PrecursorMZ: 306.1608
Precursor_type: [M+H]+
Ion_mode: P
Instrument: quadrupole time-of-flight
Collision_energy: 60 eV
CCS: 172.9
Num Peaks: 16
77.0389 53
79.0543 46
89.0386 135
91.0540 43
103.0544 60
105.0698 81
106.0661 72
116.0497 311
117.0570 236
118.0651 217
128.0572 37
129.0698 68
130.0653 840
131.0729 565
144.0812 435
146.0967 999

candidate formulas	C19H19N3O (+2.3 ppm), C11H20F5N3O (+2.9 ppm), C17H24NO2P (-3.1 ppm), C9H17F2N9O (+3.6 ppm), C14H19F4N3 (+6.6 ppm); 22 CHNOPSFCl formulas within 10 ppm
formula	C19H19N3O
precursor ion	C19H20N3O+
fragments	146.0967 C10H12N+; 144.0812 C10H10N+; 131.0729 C9H9N+; 130.0653 C9H8N+; 116.0497 C8H6N+
rdbe	12
groups	amide; aniline nitrogen; nitrile; benzene ring
smiles	CC1CC(C(N)=O)c2ccccc2N1Cc1cccc(C#N)c1
name	1-[(3-cyanophenyl)methyl]-2-methyl-1,2,3,4-tetrahydroquinoline-4-carboxamide
